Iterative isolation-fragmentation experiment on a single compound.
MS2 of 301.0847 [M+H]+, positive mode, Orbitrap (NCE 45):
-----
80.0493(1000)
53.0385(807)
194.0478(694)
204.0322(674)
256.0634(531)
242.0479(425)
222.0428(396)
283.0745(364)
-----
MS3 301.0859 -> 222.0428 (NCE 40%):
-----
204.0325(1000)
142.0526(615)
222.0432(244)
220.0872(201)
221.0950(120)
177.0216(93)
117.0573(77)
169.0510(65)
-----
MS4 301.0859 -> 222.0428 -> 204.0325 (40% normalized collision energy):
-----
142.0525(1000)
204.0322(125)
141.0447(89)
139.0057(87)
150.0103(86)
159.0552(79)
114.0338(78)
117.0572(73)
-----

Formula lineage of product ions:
C15H14ClN4O+ -(C5H5N)-> C10H9ClN3O+ -(H2O)-> C10H7ClN3+
{"formula": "C15H13ClN4O", "smiles": "c1ccc(-n2ccc(NC(=O)CC3(C#N)CC3)n2)c(Cl)c1"}
